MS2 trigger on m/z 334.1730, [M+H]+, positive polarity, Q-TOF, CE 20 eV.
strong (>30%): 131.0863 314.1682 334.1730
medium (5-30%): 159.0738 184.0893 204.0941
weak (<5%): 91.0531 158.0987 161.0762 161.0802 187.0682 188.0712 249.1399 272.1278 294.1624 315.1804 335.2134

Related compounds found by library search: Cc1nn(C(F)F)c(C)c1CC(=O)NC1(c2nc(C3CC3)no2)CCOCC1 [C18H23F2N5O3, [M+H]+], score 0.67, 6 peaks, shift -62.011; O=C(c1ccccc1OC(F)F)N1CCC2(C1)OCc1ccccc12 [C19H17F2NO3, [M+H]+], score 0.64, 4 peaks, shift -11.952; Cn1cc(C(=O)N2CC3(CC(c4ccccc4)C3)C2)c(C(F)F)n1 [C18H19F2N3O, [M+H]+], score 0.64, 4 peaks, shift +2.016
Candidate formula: C18H21F2N3O
Annotate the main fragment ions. 314.1682 C18H21FN3O+, 184.0893 C8H11FN3O+, 159.0738 C7H9F2N2+
Total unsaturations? 9
Present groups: amide; benzene ring; pyrazole
Molecular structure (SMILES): Cc1nn(C(F)F)c(C)c1CC(=O)NC1CCc2ccccc2C1
